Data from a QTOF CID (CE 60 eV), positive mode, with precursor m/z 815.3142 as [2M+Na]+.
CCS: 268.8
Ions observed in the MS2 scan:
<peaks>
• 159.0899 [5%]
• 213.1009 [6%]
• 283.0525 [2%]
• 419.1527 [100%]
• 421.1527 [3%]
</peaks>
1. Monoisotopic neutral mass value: 396.1620
2. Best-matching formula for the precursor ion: C42H48N8NaO4S2+
3. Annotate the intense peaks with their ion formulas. 159.0899 C8H12N2Na+
4. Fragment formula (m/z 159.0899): C8H12N2Na+
5. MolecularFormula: C21H24N4O2S
6. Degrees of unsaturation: 12
7. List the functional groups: amide; pyridine; thiophene; pyrimidine
8. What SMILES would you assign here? CCN(Cc1ccccn1)C(=O)CCn1cnc2sc3c(c2c1=O)CCCC3
